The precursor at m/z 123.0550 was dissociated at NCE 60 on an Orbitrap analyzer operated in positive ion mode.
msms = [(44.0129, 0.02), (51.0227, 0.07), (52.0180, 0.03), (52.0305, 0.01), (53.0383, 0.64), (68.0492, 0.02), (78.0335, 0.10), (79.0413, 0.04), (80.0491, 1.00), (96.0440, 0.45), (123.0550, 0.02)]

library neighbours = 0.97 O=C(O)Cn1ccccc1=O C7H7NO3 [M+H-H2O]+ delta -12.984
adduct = [M+H]+
formula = C6H6N2O
fragments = 80.0491 C5H6N+, 79.0413 C5H5N+, 78.0335 C5H4N+
neutral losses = CHNO (isocyanic acid) to 80.0491; CH3NO (formamide (or NH3 + CO)) to 78.0335
np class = Alkaloids > Nicotinic acid alkaloids
groups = amide; pyridine
name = nicotinamide
smiles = NC(=O)c1cccnc1
reported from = Homo sapiens, Crocus sativus, Mus musculus, Mallotus japonicus, among others
